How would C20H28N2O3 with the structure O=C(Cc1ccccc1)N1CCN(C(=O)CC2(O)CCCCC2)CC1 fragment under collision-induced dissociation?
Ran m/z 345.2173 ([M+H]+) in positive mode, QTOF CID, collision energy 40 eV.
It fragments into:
• (81.071 7) "C6H9+"
• (87.093 100) "C4H11N2+"
• (91.055 53) "C7H7+"
• (95.086 32) "C7H11+"
• (113.072 27) "C5H9N2O+"
• (162.092 9) "C10H12NO+"
• (205.134 41) "C12H17N2O+"
• (209.165 10) "C12H21N2O+"
